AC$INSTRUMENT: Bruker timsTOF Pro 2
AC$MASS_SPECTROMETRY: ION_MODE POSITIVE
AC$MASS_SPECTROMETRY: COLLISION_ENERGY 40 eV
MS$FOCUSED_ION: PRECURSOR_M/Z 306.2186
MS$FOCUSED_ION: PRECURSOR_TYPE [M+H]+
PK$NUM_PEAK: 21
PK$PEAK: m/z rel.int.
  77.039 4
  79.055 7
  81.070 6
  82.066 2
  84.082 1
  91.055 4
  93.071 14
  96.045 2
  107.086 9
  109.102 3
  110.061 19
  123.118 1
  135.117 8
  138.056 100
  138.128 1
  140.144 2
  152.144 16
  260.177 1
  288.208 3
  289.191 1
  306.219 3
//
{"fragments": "152.144 C10H18N+, 138.056 C7H8NO2+, 135.117 C10H15+, 110.061 C6H8NO+, 107.086 C8H11+, 93.071 C7H9+, 81.070 C6H9+, 79.055 C6H7+", "formula": "C17H27N3O2", "smiles": "NCC1(C2CCCCN2C(=O)CCc2cc(C)on2)CCC1"}
